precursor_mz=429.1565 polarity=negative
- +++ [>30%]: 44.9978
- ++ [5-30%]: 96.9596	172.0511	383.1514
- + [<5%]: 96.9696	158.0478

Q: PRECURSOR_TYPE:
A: [M+HCOO]-
Q: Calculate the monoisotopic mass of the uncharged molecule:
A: 384.1586
Q: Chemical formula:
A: C23H20N4O2
Q: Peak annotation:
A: 383.1514 C23H19N4O2-; 172.0511 C9H6N3O-
Q: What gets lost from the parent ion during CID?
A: CH2O2 (formic acid from the adduct) to 383.1514
Q: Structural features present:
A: amide, benzene ring, pyridine
Q: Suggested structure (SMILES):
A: O=C(NCCCn1nc(-c2ccncc2)ccc1=O)c1ccc2ccccc2c1
Q: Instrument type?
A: Orbitrap ID-X
Q: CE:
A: merged NCE 15/20/60
